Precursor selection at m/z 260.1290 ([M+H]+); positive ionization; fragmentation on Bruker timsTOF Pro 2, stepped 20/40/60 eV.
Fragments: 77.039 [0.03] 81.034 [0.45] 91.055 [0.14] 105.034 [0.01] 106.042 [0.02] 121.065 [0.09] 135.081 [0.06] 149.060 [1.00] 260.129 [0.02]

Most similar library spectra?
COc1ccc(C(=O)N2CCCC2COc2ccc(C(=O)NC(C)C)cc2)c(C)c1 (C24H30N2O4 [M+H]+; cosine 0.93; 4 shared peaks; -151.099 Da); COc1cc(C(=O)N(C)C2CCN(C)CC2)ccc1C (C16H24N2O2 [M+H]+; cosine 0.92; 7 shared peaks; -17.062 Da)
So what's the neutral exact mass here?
259.1208
So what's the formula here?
C15H17NO3
Main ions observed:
149.060 C9H9O2+; 121.065 C8H9O+; 91.055 C7H7+; 81.034 C5H5O+; 77.039 C6H5+
Identified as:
N-[(furan-2-yl)methyl]-3-methoxy-N,4-dimethylbenzamide
Predicted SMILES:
COc1cc(C(=O)N(C)Cc2ccco2)ccc1C
